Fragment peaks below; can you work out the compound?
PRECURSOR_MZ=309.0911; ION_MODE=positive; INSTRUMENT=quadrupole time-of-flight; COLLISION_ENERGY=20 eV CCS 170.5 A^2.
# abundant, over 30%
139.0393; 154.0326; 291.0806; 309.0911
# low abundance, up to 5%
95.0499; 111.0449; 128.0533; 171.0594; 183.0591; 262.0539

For [M+H]+ the neutral molecule weighs 309.0911 - 1.0073 = 308.0838.
My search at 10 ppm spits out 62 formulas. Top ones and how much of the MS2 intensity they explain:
C14H16N2O4S +2.4 ppm, 97%
C12H18F2N2OS2 +3.1 ppm, 97%
C13H18ClFO5 +3.7 ppm, 70%
Result: C14H16N2O4S (+2.4 ppm, RDBE 8). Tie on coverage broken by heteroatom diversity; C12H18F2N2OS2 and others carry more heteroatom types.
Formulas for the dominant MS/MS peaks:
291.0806 C14H15N2O3S+, loss of water (H2O)
183.0591 C8H11N2OS+, loss of C6H6O3
171.0594 C7H11N2OS+, loss of C7H6O3
154.0326 C7H8NOS+, loss of C7H9NO3
139.0393 C7H7O3+, loss of C7H10N2OS
128.0533 C6H10NS+, loss of C8H7NO4
95.0499 C6H7O+, loss of C8H10N2O3S
Confirmed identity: 5-{[(2-ethyl-4-methyl-1,3-thiazol-5-yl)formamido]methyl}-3-methylfuran-2-carboxylic acid, C14H16N2O4S, CCc1nc(C)c(C(=O)NCc2cc(C)c(C(=O)O)o2)s1
